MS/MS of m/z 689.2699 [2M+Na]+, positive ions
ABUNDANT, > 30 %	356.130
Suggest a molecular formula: C18H23NO3S. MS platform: Bruker timsTOF Pro 2. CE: stepped 20/40/60 eV. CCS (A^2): 252.4.
